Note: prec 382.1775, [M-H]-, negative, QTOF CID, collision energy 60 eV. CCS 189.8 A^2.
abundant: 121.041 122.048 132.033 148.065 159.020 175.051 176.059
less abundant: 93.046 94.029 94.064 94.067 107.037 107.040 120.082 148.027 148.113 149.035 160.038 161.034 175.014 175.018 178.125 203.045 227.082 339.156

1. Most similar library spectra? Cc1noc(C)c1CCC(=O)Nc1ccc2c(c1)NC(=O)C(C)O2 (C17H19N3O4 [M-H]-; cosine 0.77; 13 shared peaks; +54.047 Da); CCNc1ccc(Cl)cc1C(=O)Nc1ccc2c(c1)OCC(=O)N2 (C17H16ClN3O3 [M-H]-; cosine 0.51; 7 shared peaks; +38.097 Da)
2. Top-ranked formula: C21H25N3O4
3. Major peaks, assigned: 176.059 C9H8N2O2-, 175.051 C9H7N2O2-, 159.020 C8H3N2O2-, 148.065 C8H8N2O-, 132.033 C7H4N2O-, 122.048 C6H6N2O-, 121.041 C6H5N2O-, 120.082 C8H10N-
4. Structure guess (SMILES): Cc1cc(C(=O)Nc2ccc3c(c2)NC(=O)C(C)O3)c(C)n1C1CCOCC1
